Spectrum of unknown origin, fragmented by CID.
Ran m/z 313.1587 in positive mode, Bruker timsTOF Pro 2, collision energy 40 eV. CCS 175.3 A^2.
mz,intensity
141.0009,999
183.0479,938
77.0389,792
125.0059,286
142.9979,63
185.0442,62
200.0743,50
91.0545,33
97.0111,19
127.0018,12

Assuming [M+H]+, subtracting the adduct gives 313.1587 - 1.0073 = 312.1514 Da for the neutral.
Mass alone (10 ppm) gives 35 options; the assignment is C15H24N2O3S, error +2.1 ppm, RDBE 5.
What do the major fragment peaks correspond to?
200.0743 C9H14NO2S+, loss of C6H11NO
183.0479 C9H11O2S+, loss of C6H14N2O
141.0009 C6H5O2S+, loss of C9H20N2O
125.0059 C6H5OS+, loss of C9H20N2O2
77.0389 C6H5+, loss of C9H20N2O3S; phenyl
Interpreted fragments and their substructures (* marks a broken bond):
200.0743 *NCCCS(=O)(=O)c1ccccc1
183.0479 *CCCS(=O)(=O)c1ccccc1
141.0009 *S(=O)(=O)c1ccccc1
77.0389 *c1ccccc1
So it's c1(S(=O)(=O)CCCNC(=O)NC(C)C(C)C)ccccc1, which fits C15H24N2O3S.
